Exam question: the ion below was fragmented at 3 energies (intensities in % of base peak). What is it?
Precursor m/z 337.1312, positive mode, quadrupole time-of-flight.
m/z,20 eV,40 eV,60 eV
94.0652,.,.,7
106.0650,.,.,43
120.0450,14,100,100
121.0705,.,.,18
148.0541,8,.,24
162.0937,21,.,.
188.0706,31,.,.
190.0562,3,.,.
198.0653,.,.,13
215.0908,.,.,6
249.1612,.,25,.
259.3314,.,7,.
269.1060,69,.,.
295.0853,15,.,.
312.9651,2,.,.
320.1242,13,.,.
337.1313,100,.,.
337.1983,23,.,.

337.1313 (C18H17N4O3+) is most intense at low collision energy but is overtaken by 120.0450 (C7H6NO+) at high collision energy.
{"adduct": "[M+H]+", "fragments": "295.0853 C15H11N4O3+; 269.1060 C14H13N4O2+; 188.0706 C11H10NO2+; 162.0937 C10H12NO+; 120.0450 C7H6NO+; 106.0650 C7H8N+", "formula": "C18H16N4O3", "name": "4-cyclopropaneamido-N-{3-methyl-[1,2]oxazolo[5,4-b]pyridin-5-yl}benzamide", "smiles": "c1(C)noc2ncc(NC(=O)c3ccc(NC(=O)C4CC4)cc3)cc12"}
